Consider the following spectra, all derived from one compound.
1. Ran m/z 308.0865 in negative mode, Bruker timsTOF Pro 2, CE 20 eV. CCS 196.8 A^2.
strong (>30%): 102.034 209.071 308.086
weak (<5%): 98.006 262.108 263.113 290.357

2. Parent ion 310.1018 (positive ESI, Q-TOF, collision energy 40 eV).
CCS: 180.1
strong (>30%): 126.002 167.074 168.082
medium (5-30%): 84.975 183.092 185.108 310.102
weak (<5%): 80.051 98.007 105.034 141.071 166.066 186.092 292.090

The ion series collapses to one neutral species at 309.0938 from 308.0865 as [M-H]-, 309.0945 from 310.1018 as [M+H]+.
Give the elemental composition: C17H15N3OS. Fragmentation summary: from the [M-H]- precursor, 209.071 C13H9N2O-; 102.034 C7H4N-; 98.006 C4H4NS-. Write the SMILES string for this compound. Cc1nscc1C(=O)NC(c1ccccc1)c1cccnc1.
